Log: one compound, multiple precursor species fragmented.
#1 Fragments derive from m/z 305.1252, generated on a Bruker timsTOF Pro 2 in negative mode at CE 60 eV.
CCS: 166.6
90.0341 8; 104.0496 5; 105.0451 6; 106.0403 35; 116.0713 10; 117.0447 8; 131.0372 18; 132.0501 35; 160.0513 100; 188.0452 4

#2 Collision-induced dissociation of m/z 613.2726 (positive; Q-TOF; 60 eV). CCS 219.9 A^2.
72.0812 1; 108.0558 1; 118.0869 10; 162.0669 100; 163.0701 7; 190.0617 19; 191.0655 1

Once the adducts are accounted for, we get 306.1325 from 305.1252 as [M-H]-, 306.1327 from 613.2726 as [2M+H]+.
Formula: C14H18N4O4
Fragments: from the [2M+H]+ precursor, 190.0617 C9H8N3O2+; 162.0669 C8H8N3O+; 118.0869 C5H12NO2+
Smiles: CCCN(CC(=O)O)C(=O)Cc1c(C)[nH]c2ccnn2c1=O
Name: 2-(2-{5-methyl-7-oxo-4H,7H-pyrazolo[1,5-a]pyrimidin-6-yl}-N-propylacetamido)acetic acid
